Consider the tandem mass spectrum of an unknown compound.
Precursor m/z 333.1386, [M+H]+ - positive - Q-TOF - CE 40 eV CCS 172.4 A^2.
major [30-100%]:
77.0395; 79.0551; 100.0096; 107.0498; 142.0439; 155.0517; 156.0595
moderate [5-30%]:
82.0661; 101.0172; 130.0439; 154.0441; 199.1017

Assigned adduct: [M+H]+. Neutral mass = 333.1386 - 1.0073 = 332.1313 Da.
Accurate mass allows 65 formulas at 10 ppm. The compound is C16H20N4O2S (+1.9 ppm, 9 rings plus double bonds).
Formulas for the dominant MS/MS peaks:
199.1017 C8H15N4S+, loss of C8H6O2
156.0595 C6H10N3S+, loss of C10H11NO2
154.0441 C6H8N3S+, loss of C10H13NO2
142.0439 C5H8N3S+, loss of C11H13NO2
107.0498 C7H7O+, loss of C9H14N4OS
101.0172 C3H5N2S+, loss of C13H16N2O2
100.0096 C3H4N2S+, loss of C13H17N2O2
79.0551 C6H7+, loss of C10H14N4O2S
77.0395 C6H5+, loss of C10H16N4O2S; phenyl
Record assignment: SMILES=CCc1nsc(N2CCN(C(=O)COc3ccccc3)CC2)n1; formula=C16H20N4O2S
